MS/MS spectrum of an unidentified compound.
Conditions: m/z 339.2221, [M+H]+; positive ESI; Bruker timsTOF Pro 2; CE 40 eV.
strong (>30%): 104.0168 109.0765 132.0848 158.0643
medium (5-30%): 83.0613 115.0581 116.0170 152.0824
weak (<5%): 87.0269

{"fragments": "158.0643 C7H12NOS+, 132.0848 C6H14NS+, 115.0581 C6H11S+, 109.0765 C6H9N2+, 104.0168 C3H6NOS+", "formula": "C17H30N4OS", "smiles": "Cc1nn(C(C)(C)C)cc1C(C)NC(=O)N1CCSCCC1C"}
